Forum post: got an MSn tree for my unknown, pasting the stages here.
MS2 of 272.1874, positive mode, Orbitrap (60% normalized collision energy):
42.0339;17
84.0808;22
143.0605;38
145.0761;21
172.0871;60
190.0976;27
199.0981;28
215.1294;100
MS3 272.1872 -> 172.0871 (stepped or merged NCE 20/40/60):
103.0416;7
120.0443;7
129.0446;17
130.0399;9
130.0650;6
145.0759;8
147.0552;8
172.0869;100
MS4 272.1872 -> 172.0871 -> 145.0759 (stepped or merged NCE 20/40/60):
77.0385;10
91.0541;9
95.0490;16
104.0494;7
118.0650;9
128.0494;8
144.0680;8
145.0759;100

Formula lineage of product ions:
C15H22N5+ -(C5H12N2)-> C10H10N3+ -(CHN)-> C9H9N2+
Precursor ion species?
[M+H]+
Proposed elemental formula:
C15H21N5
SMILES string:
CN1CCN(c2nc(N(C)C)c3ccccc3n2)CC1
